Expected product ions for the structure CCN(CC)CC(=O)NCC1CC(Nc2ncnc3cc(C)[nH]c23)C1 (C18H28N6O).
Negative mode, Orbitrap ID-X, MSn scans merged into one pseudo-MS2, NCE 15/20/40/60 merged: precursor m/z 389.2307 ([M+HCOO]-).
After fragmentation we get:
strong (>30%): 147.0670 343.2250
medium (5-30%): 41.9981 105.0453 129.1028 146.0591 173.0826 213.1139
weak (<5%): 101.0715
